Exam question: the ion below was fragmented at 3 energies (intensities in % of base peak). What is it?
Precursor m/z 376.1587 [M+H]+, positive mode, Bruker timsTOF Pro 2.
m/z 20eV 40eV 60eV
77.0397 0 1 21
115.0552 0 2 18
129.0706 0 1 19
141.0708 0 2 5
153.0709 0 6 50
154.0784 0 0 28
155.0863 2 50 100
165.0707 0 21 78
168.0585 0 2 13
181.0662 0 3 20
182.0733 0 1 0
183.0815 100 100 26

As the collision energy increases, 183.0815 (C13H11O+) gives way to 155.0863 (C12H11+) as the dominant ion.
Which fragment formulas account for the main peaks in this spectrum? 183.0815 C13H11O+; 181.0662 C13H9O+; 168.0585 C12H8O+; 165.0707 C13H9+; 155.0863 C12H11+; 154.0784 C12H10+; 153.0709 C12H9+; 77.0397 C6H5+. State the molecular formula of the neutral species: C20H25NO4S. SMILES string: CC(C(=O)NC(C)(C)C)S(=O)(=O)Cc1ccccc1Oc1ccccc1.
